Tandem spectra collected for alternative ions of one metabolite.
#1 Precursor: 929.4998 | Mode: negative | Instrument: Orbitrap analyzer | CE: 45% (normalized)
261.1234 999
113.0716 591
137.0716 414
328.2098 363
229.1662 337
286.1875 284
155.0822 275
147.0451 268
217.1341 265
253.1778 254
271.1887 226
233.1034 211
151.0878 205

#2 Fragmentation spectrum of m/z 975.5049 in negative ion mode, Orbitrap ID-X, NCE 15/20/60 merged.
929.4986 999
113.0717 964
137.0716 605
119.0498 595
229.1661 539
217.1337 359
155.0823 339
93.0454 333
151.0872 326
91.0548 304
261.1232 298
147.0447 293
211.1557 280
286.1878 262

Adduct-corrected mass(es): 930.5071 from 929.4998 as [M-H]-; 930.5067 from 975.5049 as [M+HCOO]-.
Question: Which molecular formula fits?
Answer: C46H66N12O9
Question: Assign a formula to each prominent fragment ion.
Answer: from the [M+HCOO]- precursor, 929.4986 C46H65N12O9-, 261.1232 C14H17N2O3-, 217.1337 C13H17N2O-, 119.0498 C8H7O-, 91.0548 C7H7-
Question: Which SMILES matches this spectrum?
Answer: C(c1cnc[nH]1)C(NC(=O)C(NC(=O)C(Cc1ccc(O)cc1)NC(=O)C(NC(=O)C(N)CCCN=C(N)N)C(C)C)C(C)CC)C(=O)N1CCCC1C(=O)NC(Cc1ccccc1)C(=O)O
Question: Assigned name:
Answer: Angiotensin iii
